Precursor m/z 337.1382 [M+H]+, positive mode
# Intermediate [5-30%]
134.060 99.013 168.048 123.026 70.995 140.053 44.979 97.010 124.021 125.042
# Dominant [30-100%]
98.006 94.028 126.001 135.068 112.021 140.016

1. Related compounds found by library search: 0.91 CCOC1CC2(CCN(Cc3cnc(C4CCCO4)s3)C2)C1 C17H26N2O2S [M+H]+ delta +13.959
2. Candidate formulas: C8H23F2N6O2PS (+0.1 ppm), C11H20F4N2O5 (+0.3 ppm), C17H21FN2O2S (+0.4 ppm), C18H25O2PS (-1.1 ppm), C14H22F2N2O3S (-3.0 ppm); 31 CHNOPSFCl formulas within 5 ppm
3. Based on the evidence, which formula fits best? C17H21FN2O2S
4. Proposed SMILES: CC(O)(CNCc1cnc(C2CCCO2)s1)c1ccc(F)cc1
5. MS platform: Orbitrap ID-X
6. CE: NCE 60%
